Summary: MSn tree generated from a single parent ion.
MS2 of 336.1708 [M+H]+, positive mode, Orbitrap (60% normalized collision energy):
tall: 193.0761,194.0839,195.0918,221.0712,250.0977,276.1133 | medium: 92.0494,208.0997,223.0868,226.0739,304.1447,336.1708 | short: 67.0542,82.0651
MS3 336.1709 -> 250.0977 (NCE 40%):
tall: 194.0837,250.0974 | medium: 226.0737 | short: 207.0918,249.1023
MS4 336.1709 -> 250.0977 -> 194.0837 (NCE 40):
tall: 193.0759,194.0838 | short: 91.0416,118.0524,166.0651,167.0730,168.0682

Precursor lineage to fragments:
C20H22N3O2+ -(C5H10O)-> C15H12N3O+ -(C2H2NO)-> C13H10N2+
Formula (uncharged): C20H21N3O2. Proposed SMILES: C1CCC(OC)CN1C(=O)c1ccc(-n2cnc3ccccc32)cc1. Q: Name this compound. 1-[4-(3-methoxypiperidine-1-carbonyl)phenyl]-1H-1,3-benzodiazole.
